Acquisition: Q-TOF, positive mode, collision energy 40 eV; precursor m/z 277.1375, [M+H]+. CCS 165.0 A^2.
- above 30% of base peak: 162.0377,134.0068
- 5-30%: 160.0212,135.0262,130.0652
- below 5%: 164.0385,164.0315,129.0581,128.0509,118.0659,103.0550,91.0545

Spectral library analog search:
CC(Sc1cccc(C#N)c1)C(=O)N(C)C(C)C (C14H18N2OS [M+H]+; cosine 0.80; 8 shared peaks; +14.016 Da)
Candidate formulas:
C15H20N2OS (+2.1 ppm), C12H18F2N2O3 (+6.1 ppm), C11H20N2O6 (-6.9 ppm), C8H17FN8S (+7.7 ppm); 22 CHNOPSFCl formulas within 10 ppm
What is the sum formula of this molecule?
C15H20N2OS
Ion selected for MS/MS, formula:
C15H21N2OS+
Interpreted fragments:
164.0315 C9H8OS+; 162.0377 C9H8NS+; 160.0212 C9H6NS+; 135.0262 C8H7S+; 134.0068 C7H4NS+
What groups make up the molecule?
amide; nitrile; thioether; benzene ring
Annotated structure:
CCC(C)(C)NC(=O)C(C)Sc1cccc(C#N)c1
